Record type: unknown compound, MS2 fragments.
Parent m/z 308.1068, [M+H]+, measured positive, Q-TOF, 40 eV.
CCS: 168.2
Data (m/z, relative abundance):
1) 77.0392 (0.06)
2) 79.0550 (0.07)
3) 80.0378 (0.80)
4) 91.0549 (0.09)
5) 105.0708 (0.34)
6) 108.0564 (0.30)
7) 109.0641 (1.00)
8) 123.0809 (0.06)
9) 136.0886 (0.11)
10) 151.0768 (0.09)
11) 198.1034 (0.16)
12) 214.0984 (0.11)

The [M+H]+ assignment implies a neutral mass of 308.1068 - 1.0073 = 307.0995 Da.
Mass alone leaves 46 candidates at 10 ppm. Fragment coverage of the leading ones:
C14H17N3O3S +1.5 ppm, 100%
C9H12F3N7O2 -3.0 ppm, 100%
C11H15F2N3O5 +5.0 ppm, 100%
Tie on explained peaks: C14H17N3O3S vs C9H12F3N7O2. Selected C14H17N3O3S at +1.5 ppm, RDBE 8.
Which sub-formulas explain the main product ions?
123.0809 C8H11O+, loss of C6H7N3O2S
108.0564 C5H6N3+, loss of C9H12O3S
105.0708 C8H9+, loss of C6H9N3O3S
91.0549 C7H7+, loss of C7H11N3O3S
80.0378 C4H4N2+, loss of C10H14NO3S
Here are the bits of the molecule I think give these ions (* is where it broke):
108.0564 *N(C)c1cnccn1
105.0708 *c1cc(C)cc(C)c1*
80.0378 *c1cnccn1
We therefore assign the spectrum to COc1cc(C)cc(C)c1S(=O)(=O)N(C)c1cnccn1, a compound of formula C14H17N3O3S.
